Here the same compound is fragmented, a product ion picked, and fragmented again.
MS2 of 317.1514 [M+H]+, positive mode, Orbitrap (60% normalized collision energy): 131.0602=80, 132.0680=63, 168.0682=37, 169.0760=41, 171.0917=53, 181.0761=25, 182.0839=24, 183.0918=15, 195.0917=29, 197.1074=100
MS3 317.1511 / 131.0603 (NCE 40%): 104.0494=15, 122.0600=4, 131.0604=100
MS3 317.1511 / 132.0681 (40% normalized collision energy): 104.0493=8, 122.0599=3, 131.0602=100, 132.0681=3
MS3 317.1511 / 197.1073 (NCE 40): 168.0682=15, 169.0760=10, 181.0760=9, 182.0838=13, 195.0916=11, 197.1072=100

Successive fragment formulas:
C18H17N6+, minus C10H10N4 gives C8H7N2+
C18H17N6+, minus C10H9N4 gives C8H8N2+
C18H17N6+, minus C5H4N4 gives C13H13N2+
{"formula": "C18H16N6", "smiles": "N#Cc1ccnc(N2CCC(c3ccc4cccnc4n3)CC2)n1"}
